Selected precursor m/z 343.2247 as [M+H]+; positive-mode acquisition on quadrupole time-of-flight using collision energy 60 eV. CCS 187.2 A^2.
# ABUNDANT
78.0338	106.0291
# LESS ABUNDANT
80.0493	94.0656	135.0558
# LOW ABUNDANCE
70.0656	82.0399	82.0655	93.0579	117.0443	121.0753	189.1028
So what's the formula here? C18H26N6O
Which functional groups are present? amide; secondary amine; pyridine; piperidine
SMILES: CC(C)(C)n1cc(CNC2CCN(C(=O)c3ccncc3)CC2)nn1
